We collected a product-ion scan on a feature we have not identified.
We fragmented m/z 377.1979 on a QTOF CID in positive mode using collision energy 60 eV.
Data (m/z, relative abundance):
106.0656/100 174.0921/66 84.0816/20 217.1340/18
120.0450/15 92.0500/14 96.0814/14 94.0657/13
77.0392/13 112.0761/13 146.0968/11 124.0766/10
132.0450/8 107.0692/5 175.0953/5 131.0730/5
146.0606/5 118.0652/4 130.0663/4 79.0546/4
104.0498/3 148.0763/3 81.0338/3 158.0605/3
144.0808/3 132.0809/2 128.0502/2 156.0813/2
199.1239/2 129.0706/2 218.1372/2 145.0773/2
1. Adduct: [M+H]+
2. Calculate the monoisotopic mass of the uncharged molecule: 376.1899
3. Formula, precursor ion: C22H25N4O2+
4. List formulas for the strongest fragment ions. 174.0921 C11H12NO+, 106.0656 C7H8N+, 84.0816 C5H10N+
5. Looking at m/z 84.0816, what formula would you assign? C5H10N+
6. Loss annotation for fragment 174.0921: C11H13N3O
7. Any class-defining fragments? 84.0816 = tetrahydropyridinium (piperidine type); 77.0392 = phenyl
8. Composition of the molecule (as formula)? C22H24N4O2
9. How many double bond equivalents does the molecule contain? 13
10. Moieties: amide, tertiary amine, benzene ring, piperidine
11. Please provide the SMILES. Cc1ccc(-c2noc(CN3CCCC(C(=O)Nc4ccccc4)C3)n2)cc1
12. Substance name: 1-{[3-(4-methylphenyl)-1,2,4-oxadiazol-5-yl]methyl}-N-phenylpiperidine-3-carboxamide
